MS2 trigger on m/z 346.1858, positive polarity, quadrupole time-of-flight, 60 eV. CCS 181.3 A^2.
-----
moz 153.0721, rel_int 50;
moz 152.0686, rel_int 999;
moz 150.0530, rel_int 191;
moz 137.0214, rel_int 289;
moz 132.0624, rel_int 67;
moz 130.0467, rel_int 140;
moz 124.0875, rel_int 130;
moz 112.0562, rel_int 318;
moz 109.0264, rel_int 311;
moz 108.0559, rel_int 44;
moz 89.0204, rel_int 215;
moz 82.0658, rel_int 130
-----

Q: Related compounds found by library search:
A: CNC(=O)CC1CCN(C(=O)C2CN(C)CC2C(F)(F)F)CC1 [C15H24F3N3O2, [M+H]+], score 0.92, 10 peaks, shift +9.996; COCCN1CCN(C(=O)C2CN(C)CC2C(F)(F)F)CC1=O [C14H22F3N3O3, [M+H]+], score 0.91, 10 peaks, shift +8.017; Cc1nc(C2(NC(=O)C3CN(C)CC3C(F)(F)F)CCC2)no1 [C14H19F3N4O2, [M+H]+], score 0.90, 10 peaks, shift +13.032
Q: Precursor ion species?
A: [M+H]+
Q: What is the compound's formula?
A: C15H22F3N5O
Q: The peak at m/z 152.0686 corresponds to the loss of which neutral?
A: C9H14N4O
Q: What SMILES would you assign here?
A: CN1CC(C(=O)N2CCN(c3cnn(C)c3)CC2)C(C(F)(F)F)C1
